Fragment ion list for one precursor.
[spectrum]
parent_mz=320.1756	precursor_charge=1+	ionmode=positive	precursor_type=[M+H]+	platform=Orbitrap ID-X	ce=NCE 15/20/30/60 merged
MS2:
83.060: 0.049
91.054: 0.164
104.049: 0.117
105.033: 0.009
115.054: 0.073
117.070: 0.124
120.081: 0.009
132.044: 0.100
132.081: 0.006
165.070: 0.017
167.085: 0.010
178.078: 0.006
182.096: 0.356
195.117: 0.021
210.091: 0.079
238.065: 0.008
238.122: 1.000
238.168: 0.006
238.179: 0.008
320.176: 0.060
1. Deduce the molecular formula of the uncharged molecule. C20H21N3O
2. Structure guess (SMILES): Cc1nccn1CCC(C(N)=O)(c1ccccc1)c1ccccc1
3. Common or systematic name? Imidafenacin
